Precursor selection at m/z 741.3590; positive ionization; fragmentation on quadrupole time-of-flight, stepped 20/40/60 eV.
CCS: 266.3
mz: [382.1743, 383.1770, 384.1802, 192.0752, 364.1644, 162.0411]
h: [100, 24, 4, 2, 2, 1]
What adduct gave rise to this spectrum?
[2M+Na]+
Neutral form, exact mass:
359.1845
Q: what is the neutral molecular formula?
C19H25N3O4
Structural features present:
amide, benzene ring
Best-matching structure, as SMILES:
Cc1cc(NC(=O)CN(C)C(=O)COc2ccc(C(C)C)c(C)c2)no1
Identify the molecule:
N-methyl-N-{[(5-methyl-1,2-oxazol-3-yl)carbamoyl]methyl}-2-[3-methyl-4-(propan-2-yl)phenoxy]acetamide
